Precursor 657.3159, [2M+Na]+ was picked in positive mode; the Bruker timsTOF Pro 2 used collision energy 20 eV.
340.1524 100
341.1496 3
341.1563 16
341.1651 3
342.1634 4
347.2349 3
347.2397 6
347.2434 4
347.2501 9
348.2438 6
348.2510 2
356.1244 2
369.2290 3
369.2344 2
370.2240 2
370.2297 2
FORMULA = C18H23NO4
FRAGMENTS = 340.1524 C18H23NNaO4+
